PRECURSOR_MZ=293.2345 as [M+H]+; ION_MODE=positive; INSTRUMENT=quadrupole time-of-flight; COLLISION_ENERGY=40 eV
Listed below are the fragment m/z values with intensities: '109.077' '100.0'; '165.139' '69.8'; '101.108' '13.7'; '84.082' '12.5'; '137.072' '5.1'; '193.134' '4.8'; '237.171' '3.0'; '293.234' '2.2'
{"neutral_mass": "292.2263", "precursor_ion": "C16H29N4O+", "fragments": "165.139 C10H17N2+; 109.077 C6H9N2+; 101.108 C5H13N2+", "formula": "C16H28N4O", "rdbe": "5", "groups": "amide, primary amine, pyrrolidine, pyrazole", "name": "1-[3-(aminomethyl)pyrrolidin-1-yl]-2-[3,5-dimethyl-1-(2-methylpropyl)-1H-pyrazol-4-yl]ethan-1-one", "smiles": "Cc1nn(CC(C)C)c(C)c1CC(=O)N1CCC(CN)C1"}
